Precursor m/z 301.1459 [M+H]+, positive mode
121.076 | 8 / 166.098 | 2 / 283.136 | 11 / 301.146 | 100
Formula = C16H17FN4O
Smiles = Cc1ccc(NC(=O)c2cc(N3CCCC3)ncn2)cc1F
Instrument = Orbitrap ID-X
Collision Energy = 20% (normalized)
